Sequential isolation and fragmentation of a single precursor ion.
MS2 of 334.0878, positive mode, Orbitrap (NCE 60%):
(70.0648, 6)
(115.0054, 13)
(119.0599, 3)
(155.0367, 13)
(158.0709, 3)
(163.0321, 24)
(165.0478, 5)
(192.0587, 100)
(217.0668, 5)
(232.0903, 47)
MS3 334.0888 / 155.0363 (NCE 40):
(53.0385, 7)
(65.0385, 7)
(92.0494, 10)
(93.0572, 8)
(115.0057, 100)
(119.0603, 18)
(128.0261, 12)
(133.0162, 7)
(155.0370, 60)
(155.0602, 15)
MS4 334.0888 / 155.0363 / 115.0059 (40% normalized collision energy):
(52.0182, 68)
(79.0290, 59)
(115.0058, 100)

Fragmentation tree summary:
C15H17ClN5S+, minus C8H9N3S gives C7H8ClN2+, minus C3H4 gives C4H4ClN2+
{"adduct": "[M+H]+", "formula": "C15H16ClN5S", "smiles": "Cc1sc2ncnc(N3CC(Cn4cc(Cl)cn4)C3)c2c1C"}
